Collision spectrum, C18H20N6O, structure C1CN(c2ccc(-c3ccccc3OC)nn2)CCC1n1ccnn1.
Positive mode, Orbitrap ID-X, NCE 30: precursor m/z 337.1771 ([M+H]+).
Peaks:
SMALL [up to 5%] at m/z 82.065 [C5H8N+] 199.074 [C11H9N3O+] 226.098 [C13H12N3O+] 252.113 [C15H14N3O+] 254.129 [C15H16N3O+] 269.153.
MEDIUM [5 to 30%] at m/z 187.087 [C11H11N2O+] 188.094 201.102 240.113 [C14H14N3O+] 253.121 337.177 [C18H21N6O+].
LARGE [over 30%] at m/z 214.098 [C12H12N3O+] 268.145 [C16H18N3O+].
